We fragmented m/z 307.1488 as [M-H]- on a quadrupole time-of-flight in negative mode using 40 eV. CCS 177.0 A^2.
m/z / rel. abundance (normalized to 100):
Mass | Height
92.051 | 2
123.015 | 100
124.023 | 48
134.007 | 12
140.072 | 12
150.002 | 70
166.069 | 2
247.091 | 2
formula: C16H24N2O2S
smiles: CC(C)(C)C(=O)NCC(=O)Nc1ccccc1SC(C)C
